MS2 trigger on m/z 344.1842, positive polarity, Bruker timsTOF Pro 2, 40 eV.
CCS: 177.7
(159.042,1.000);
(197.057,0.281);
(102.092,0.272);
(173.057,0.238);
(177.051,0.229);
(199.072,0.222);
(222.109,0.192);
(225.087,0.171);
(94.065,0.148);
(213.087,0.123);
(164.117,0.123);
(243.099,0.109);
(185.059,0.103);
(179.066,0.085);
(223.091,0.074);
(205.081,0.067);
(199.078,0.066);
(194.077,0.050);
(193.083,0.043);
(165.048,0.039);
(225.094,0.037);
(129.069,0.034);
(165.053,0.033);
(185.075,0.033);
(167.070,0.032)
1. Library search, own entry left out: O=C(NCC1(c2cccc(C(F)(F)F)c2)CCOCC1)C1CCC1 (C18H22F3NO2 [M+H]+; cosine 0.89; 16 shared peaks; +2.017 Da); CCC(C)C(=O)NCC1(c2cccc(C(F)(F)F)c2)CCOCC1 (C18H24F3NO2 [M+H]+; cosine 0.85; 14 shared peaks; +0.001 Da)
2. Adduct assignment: [M+H]+
3. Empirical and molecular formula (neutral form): C18H24F3NO2
4. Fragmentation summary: 225.087 C13H12F3+; 213.087 C12H12F3+; 205.081 C13H11F2+; 199.072 C11H10F3+; 173.057 C9H8F3+; 164.117 C11H16O+; 102.092 C5H12NO+; 94.065 C6H8N+
5. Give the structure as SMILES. CC(C)(C)C(=O)NCC1(c2cccc(C(F)(F)F)c2)CCOCC1
